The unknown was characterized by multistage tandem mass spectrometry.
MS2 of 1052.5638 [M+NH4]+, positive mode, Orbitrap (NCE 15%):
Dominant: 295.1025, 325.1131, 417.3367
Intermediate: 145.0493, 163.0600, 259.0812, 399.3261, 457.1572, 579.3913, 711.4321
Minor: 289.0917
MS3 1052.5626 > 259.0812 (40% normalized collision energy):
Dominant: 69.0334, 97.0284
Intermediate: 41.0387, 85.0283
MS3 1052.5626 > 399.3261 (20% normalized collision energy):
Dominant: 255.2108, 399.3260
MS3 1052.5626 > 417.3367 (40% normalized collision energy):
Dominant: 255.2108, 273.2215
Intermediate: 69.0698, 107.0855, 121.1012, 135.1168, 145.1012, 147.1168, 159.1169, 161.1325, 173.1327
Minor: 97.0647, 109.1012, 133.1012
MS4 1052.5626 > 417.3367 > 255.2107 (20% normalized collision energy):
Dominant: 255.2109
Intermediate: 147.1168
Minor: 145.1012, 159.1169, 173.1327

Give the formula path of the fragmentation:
C50H86NO22+ -(C23H43NO20)-> C27H43O2+
C50H86NO22+ -(C23H41NO19)-> C27H45O3+ -(C8H18O3)-> C19H27+
1. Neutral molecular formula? C50H82O22
2. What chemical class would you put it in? Lipids and lipid-like molecules > Steroids and steroid derivatives > Steroidal glycosides
3. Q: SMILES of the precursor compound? C1CC2(C)C(CC3OC4(CCC(C)CO4)C(C)C32)C2CCC3CC(OC4OC(CO)C(OC5OC(COC6OCC(O)C(O)C6O)C(OC6OC(CO)C(O)C(O)C6O)C(O)C5O)C(O)C4O)CCC3(C)C12
